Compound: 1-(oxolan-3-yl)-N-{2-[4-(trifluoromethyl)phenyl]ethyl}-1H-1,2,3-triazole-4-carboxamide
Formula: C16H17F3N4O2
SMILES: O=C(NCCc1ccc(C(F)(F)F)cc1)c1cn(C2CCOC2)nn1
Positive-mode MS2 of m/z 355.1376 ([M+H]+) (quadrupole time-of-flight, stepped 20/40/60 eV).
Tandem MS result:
strong, over 30%	133.0451, 153.0515, 173.0576, 327.1319, 355.1381
medium, 5 to 30%	71.0494, 94.0654, 141.0512, 166.0615, 190.0841, 212.0680, 237.0837, 299.1005
